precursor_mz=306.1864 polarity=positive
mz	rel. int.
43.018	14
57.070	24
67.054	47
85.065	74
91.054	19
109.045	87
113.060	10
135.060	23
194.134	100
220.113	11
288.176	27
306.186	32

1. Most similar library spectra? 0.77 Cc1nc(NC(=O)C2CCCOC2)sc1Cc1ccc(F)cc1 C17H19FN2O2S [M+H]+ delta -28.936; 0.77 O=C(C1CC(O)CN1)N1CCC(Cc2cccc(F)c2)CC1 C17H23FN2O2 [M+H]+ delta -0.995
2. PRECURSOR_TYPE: [M+H]+
3. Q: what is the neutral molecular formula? C18H24FNO2
4. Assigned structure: O=C(C1CCOCC1)N1CCCCC(c2ccc(F)cc2)C1
5. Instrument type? Orbitrap ID-X
6. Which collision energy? 45% (normalized)
